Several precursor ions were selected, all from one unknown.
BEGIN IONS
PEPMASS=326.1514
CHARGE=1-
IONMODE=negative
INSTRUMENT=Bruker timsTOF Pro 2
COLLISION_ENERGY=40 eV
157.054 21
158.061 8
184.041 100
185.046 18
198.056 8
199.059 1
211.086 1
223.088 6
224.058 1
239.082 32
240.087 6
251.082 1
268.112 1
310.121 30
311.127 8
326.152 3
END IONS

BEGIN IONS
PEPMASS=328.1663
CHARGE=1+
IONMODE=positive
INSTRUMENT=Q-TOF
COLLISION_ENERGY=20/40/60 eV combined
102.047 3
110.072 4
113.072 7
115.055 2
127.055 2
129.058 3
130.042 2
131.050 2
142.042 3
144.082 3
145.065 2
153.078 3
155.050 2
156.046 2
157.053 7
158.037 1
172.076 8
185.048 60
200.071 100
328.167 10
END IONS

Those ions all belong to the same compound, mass 327.1587 from 326.1514 as [M-H]-, 327.1590 from 328.1663 as [M+H]+.
{"formula": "C18H21N3O3", "fragments": "from the [M+H]+ precursor, 200.071 C12H10NO2+; 185.048 C11H7NO2+; 172.076 C11H10NO+; 157.053 C10H7NO+; 113.072 C5H9N2O+", "smiles": "COc1ccccc1-c1c[nH]cc1C(=O)N1CCN(C(C)=O)CC1"}
